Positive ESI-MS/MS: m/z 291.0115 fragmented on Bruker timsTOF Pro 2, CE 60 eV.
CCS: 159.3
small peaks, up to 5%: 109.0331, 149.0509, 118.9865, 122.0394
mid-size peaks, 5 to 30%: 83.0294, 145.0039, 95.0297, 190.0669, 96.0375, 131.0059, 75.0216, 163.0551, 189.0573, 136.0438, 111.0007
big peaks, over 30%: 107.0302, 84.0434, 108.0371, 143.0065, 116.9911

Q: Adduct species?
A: [M+H]+
Q: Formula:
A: C9H8ClFN4O2S
Q: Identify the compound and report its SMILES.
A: Cc1cc(S(=O)(=O)Nc2nnc[nH]2)c(Cl)cc1F
Q: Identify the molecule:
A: 2-chloro-4-fluoro-5-methyl-N-(4H-1,2,4-triazol-3-yl)benzene-1-sulfonamide
